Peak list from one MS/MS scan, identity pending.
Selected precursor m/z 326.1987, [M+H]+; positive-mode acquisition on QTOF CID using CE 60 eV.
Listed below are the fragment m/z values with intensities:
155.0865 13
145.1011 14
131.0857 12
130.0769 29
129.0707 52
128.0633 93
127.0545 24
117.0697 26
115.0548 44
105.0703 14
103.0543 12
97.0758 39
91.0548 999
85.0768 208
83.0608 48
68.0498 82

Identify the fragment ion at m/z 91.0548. C7H7+. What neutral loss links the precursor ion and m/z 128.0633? C8H16N5O. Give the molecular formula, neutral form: C18H23N5O. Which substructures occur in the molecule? amide; primary amine; benzene ring; pyrrolidine. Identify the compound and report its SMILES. NC1CN(C(=O)CC2CC(c3ccccc3)C2)CC1n1ccnn1.
